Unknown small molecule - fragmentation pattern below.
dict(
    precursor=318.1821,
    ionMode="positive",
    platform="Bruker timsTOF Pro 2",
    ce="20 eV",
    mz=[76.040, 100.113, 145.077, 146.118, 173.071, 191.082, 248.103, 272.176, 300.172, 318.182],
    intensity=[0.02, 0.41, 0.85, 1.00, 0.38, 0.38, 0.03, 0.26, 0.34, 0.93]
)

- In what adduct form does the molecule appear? [M+H]+
- Elemental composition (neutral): C17H23N3O3
- Can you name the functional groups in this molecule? carboxylic acid; amide; benzene ring; pyrazole
- Identify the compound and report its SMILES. C(N(CC(=O)O)C(=O)Cc1nn(C)c2ccccc12)C(C)(C)C
